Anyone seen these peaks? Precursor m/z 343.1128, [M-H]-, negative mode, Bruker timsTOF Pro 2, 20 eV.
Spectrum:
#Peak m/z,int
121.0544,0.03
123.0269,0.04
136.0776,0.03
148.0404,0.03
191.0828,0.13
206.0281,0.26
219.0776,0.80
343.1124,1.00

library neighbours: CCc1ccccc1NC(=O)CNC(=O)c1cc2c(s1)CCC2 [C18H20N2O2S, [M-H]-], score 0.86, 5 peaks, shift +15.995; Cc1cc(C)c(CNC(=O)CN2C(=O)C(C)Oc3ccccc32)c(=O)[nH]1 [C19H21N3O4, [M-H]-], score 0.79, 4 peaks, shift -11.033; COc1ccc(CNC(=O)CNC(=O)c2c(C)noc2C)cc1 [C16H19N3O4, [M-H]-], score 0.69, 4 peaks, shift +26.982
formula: C18H20N2O3S
precursor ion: C18H19N2O3S-
groups: amide; methoxy; benzene ring; thiophene
smiles: COc1ccc(C)cc1NC(=O)CNC(=O)c1cc2c(s1)CCC2
